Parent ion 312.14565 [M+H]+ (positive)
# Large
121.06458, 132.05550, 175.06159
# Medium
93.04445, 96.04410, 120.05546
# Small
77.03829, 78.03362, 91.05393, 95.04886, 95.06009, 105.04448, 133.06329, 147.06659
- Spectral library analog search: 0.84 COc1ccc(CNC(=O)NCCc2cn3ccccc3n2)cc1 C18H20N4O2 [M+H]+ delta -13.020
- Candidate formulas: C8H19ClFN9O (-0.4 ppm), C16H17N5O2 (+0.5 ppm), C10H23Cl2N7 (-2.7 ppm), C11H18ClN9 (+3.2 ppm), C15H21NO6 (+4.8 ppm); 14 CHNOPSFCl formulas within 5 ppm
- Molecular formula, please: C16H17N5O2
- Functional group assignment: methoxy, urea, benzene ring, pyridine
- Write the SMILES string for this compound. COc1ccc(CNC(=O)NCc2nnc3ccccn23)cc1
- Which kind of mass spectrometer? Orbitrap ID-X
- Energy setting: 60% (normalized)
